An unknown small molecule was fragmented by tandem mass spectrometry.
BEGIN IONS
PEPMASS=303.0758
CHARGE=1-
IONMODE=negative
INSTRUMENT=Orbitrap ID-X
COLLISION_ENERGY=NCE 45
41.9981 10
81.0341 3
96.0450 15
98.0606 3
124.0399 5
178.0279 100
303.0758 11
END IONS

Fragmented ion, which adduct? [M-H]-
What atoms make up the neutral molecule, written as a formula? C13H12F4N2O2
What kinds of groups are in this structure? amide; lactam; benzene ring; trifluoromethyl; aryl fluoride
Enter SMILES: C1(C(=O)Nc2ccc(F)c(C(F)(F)F)c2)CCCC(=O)N1
